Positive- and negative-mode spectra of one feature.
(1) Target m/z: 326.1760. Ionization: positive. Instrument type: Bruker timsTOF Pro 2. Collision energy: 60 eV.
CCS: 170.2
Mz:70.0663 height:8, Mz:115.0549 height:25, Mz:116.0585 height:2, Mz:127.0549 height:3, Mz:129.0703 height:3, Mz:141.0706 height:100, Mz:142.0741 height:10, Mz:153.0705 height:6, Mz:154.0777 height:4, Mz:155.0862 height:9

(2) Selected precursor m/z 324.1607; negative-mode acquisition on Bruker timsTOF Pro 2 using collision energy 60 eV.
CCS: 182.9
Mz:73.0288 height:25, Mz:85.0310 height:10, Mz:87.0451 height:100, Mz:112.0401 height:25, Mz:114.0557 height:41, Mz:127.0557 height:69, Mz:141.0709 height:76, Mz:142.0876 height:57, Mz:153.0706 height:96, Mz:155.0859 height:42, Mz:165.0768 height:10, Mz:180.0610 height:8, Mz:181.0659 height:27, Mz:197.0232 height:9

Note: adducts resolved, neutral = 325.1687 from 326.1760 as [M+H]+; 325.1680 from 324.1607 as [M-H]-.
{"formula": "C20H23NO3", "fragments": "from the [M-H]- precursor, 153.0706 C12H9-; 142.0876 C7H12NO2-; 141.0709 C11H9-; 127.0557 C10H7-; 87.0451 C4H7O2-", "smiles": "CC(CN(C(=O)CCc1ccc2ccccc2c1)C1CC1)C(=O)O"}
